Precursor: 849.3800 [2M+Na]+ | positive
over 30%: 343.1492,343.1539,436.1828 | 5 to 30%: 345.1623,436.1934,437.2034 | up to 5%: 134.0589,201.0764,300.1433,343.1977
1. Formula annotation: C22H27N3O5
2. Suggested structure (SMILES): O=C(CN1CCN(C(=O)c2ccc(COc3ccccc3)o2)CC1)N1CCOCC1
3. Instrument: Bruker timsTOF Pro 2
4. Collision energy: 60 eV
5. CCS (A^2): 286.1
